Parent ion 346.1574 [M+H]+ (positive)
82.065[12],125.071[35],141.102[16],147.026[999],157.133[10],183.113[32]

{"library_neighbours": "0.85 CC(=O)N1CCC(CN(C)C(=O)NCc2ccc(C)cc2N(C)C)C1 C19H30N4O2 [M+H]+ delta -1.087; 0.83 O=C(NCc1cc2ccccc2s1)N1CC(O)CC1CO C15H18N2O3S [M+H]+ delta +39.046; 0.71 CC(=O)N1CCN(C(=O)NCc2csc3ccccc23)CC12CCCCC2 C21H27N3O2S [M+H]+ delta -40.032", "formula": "C18H23N3O2S", "fragments": "183.113 C9H15N2O2+; 147.026 C9H7S+; 125.071 C6H9N2O+", "smiles": "CC(=O)N(C)C1CCN(C(=O)NCc2csc3ccccc23)CC1", "instrument": "Orbitrap ID-X", "collision_energy": "NCE 20"}
